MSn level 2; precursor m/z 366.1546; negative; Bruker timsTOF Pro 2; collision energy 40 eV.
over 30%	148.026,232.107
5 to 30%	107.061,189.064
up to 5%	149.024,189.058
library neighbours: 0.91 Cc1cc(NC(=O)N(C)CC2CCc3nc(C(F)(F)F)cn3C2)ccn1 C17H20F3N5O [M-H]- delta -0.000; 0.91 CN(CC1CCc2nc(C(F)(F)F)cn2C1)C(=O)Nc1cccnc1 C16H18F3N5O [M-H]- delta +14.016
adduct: [M-H]-
neutral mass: 367.1620
formula: C17H20F3N5O
precursor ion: C17H19F3N5O-
fragments: 232.107 C10H13F3N3-, 189.064 C8H8F3N2-, 107.061 C6H7N2-
groups: urea, pyridine, imidazole, trifluoromethyl
smiles: Cc1cnccc1NC(=O)N(C)CC1CCc2nc(C(F)(F)F)cn2C1
